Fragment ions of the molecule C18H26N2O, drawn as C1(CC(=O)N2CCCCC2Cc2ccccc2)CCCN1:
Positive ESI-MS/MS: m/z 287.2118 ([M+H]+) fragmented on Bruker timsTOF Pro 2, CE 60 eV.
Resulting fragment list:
large, above 30% of base peak: 70.067 [C4H8N+], 91.055 [C7H7+], 117.071 [C9H9+] | medium, 5-30%: 84.082 [C5H10N+], 115.055 [C9H7+] | small, below 5%: 79.056 [C6H7+], 81.071 [C6H9+], 105.071 [C8H9+], 131.087 [C10H11+], 176.145 [C12H18N+]
